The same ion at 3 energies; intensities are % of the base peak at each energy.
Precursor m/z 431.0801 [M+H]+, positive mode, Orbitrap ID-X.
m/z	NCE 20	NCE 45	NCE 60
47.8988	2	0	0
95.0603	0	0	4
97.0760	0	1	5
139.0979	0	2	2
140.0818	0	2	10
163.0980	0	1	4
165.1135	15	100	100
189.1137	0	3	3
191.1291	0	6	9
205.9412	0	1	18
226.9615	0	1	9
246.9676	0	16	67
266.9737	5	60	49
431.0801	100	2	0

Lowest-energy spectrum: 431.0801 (C16H19BrF3N6+) on top. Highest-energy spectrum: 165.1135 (C8H13N4+) on top.
- Top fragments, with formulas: 266.9737 C8H7BrF3N2+, 246.9676 C8H6BrF2N2+, 205.9412 C6H3BrF2N+, 165.1135 C8H13N4+
- Candidate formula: C16H18BrF3N6
- Putative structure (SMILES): CN(C)c1ccnc(N2CCN(c3ncc(Br)cc3C(F)(F)F)CC2)n1
